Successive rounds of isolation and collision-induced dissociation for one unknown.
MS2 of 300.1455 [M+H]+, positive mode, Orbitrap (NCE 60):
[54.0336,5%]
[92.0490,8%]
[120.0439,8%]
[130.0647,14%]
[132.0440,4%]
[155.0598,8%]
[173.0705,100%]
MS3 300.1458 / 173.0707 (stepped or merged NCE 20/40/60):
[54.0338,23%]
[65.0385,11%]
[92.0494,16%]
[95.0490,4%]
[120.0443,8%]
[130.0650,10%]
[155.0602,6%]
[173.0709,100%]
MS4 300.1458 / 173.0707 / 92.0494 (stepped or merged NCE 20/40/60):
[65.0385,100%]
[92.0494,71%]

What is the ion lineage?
C15H18N5O2+, minus C5H9N3O gives C10H9N2O+
Formula	C15H17N5O2
Smiles	C(C)(O)Cc1cn(CCc2nc3ccccc3c(=O)[nH]2)nn1
